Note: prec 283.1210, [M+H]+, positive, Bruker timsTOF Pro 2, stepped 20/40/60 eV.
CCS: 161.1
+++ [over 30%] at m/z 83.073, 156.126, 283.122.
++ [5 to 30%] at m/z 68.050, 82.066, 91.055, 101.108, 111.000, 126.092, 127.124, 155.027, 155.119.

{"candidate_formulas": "C14H19ClN2O2 (+0.8 ppm), C10H17F3N4S (+4.0 ppm), C8H14N10S (+4.8 ppm); 26 CHNOPSFCl formulas within 10 ppm", "formula": "C14H19ClN2O2", "fragments": "156.126 C8H16N2O+, 83.073 C5H9N+, 82.066 C5H8N+", "groups": "amide; primary amine; benzene ring; pyrrolidine; aryl chloride", "smiles": "CC(Oc1ccccc1Cl)C(=O)N1CCC(CN)C1"}
